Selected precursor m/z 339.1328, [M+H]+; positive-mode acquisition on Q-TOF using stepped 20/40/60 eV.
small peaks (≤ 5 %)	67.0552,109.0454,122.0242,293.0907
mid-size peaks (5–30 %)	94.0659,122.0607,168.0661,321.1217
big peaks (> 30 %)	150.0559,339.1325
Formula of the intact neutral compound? C17H17F3N2O2
Groups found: amide, benzene ring, trifluoromethyl
Compound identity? 2-cyclobutyl-N-[4-(3,3,3-trifluoropropyl)phenyl]-1,3-oxazole-4-carboxamide
Structure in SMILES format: C1(c2nc(C(=O)Nc3ccc(CCC(F)(F)F)cc3)co2)CCC1
